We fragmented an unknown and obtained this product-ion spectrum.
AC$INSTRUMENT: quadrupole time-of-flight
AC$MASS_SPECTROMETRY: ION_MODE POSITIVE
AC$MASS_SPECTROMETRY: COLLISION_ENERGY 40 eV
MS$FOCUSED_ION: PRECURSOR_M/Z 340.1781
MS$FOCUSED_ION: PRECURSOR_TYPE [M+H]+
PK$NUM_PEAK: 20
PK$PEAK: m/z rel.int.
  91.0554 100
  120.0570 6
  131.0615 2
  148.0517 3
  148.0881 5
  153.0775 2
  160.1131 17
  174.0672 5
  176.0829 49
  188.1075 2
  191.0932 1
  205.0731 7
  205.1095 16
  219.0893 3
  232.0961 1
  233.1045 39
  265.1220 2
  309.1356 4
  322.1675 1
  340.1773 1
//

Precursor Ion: C18H22N5O2+
Formula: C18H21N5O2
Groups: amide; lactam; aniline nitrogen; benzene ring
Smiles: CNC(=O)c1ccc(NC2CCCN(Cc3ccccc3)C2=O)nn1
Name: 6-[(1-benzyl-2-oxopiperidin-3-yl)amino]-N-methylpyridazine-3-carboxamide
